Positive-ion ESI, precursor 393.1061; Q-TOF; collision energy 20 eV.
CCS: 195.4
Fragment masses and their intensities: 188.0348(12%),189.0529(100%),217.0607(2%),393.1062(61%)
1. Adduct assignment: [M+H]+
2. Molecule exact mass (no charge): 392.0984
3. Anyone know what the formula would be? C19H15F3N2O4
4. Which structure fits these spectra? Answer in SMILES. CN1C(=O)c2ccc(C(=O)NCc3cccc(OCC(F)(F)F)c3)cc2C1=O
